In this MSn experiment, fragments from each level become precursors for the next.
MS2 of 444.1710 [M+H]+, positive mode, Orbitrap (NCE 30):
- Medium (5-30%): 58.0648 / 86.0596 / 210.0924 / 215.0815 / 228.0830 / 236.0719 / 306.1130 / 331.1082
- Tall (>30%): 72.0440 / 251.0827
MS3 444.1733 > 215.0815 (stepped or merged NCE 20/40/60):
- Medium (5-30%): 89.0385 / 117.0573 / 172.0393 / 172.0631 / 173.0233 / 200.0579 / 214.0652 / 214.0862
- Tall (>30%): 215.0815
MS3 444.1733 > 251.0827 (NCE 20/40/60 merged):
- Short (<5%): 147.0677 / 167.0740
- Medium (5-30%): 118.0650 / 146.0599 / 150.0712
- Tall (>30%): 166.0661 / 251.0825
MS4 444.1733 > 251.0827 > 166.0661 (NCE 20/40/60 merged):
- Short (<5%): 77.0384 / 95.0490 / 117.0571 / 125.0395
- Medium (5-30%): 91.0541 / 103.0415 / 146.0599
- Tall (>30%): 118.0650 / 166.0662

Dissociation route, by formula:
C23H24F2N3O4+ -(C11H13F2NO2)-> C12H11N2O2+
Q: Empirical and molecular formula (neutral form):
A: C23H23F2N3O4
Q: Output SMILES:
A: c1ccc(OC)cc1C1(c2noc(C(F)(F)c3ccccc3OCC(=O)N(C)C)n2)CC1
